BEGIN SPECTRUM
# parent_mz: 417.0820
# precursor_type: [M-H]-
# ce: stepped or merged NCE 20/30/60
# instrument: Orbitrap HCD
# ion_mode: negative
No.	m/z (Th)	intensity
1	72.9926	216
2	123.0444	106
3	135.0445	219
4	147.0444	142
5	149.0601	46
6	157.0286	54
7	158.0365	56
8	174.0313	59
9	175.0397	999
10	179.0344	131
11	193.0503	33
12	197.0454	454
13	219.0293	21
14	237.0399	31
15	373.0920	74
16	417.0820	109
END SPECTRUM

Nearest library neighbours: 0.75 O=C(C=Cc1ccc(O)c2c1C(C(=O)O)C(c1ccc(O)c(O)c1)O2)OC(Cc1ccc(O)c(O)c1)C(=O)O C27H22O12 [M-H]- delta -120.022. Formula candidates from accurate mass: C15H18F4O9 (+1.4 ppm), C20H18O10 (-1.7 ppm), C15H22Cl2F6O2 (-2.0 ppm), C16H21Cl2FN6S (-4.0 ppm); 132 CHNOPSFCl formulas within 5 ppm. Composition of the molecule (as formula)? C20H18O10. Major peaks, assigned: 197.0454 C9H9O5-; 175.0397 C10H7O3-; 135.0445 C8H7O2-. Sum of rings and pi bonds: 12. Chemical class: Phenylpropanoids and polyketides > Cinnamic acids and derivatives. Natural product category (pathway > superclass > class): Shikimates and Phenylpropanoids; Phenylpropanoids (C6-C3). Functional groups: carboxylic acid; ester; phenol; benzene ring. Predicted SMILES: O=C(O)Cc1c(C=CC(=O)OC(Cc2ccc(O)c(O)c2)C(=O)O)ccc(O)c1O. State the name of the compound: Salvianolic acid D.
